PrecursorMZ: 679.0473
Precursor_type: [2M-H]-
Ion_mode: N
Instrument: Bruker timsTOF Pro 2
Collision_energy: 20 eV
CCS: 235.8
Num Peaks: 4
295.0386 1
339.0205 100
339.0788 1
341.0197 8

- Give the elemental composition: C14H13ClN2O4S
- Which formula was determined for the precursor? C28H25Cl2N4O8S2-
